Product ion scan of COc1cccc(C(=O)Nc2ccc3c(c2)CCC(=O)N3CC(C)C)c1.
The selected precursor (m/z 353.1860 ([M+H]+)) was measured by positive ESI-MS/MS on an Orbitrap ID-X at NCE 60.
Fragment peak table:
LARGE: 135.0438
MEDIUM: 125.0594,161.0708,121.0281,297.1242,57.0696,95.0488
SMALL: 109.0645,94.0409,133.0758,105.0445,279.1134,122.0597
